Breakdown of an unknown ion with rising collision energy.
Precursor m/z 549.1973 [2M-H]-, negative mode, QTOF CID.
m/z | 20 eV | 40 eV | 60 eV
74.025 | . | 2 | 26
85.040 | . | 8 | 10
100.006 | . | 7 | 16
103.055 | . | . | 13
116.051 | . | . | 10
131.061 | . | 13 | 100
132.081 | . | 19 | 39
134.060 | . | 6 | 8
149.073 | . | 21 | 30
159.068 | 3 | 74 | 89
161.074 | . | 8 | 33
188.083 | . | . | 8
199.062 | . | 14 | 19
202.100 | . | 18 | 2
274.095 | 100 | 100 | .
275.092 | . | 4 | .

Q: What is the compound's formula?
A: C12H13N5O3
Q: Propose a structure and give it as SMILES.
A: c1(-c2nnn(CC(=O)NCC(=O)O)n2)ccc(C)cc1
